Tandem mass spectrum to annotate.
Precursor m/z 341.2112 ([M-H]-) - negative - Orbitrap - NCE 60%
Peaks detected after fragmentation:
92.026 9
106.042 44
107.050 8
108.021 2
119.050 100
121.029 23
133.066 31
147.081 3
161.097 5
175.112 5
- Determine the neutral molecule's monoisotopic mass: 342.2195
- Calculated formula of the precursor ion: C22H29O3-
- Top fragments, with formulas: 133.066 C9H9O-, 119.050 C8H7O-, 106.042 C7H6O-
- How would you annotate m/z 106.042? C7H6O-
- Which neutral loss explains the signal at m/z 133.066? C13H20O2
- Give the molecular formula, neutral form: C22H30O3
- What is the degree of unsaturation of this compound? 8
- Any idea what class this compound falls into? Benzenoids > Benzene and substituted derivatives > Benzoic acids and derivatives
- Identify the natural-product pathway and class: Polyketides > Aromatic polyketides
- Predicted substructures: carboxylic acid, phenol, benzene ring, long alkyl chain
- Molecular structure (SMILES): C=CCC=CCC=CCCCCCCCc1cccc(O)c1C(=O)O
- What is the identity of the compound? 2-Hydroxy-6-pentadeca-8,11,14-trienylbenzoic acid
- Typical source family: Anacardiaceae
